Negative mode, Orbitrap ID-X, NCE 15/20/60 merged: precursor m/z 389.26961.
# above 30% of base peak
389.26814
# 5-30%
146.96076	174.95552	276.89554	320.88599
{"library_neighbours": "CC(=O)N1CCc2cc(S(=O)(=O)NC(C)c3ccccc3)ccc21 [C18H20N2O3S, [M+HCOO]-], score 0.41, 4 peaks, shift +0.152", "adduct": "[M-H]-", "formula": "C24H38O4"}
